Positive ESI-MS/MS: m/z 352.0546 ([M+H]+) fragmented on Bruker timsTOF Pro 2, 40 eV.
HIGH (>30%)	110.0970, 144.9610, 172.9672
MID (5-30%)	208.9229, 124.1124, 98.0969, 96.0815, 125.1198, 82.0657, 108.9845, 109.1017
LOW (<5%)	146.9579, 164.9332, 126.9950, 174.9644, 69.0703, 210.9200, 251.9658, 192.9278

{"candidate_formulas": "C14H19Cl2NO3S (+3.0 ppm), C19H11FNO3P (+3.6 ppm), C13H7F6N3O2 (+8.8 ppm); 123 CHNOPSFCl formulas within 10 ppm", "formula": "C14H19Cl2NO3S", "fragments": "208.9229 C6H3Cl2O2S+; 144.9610 C6H3Cl2+; 124.1124 C8H14N+; 110.0970 C7H12N+; 98.0969 C6H12N+", "smiles": "CC1CCN(S(=O)(=O)c2cccc(Cl)c2Cl)C(C(C)O)C1"}
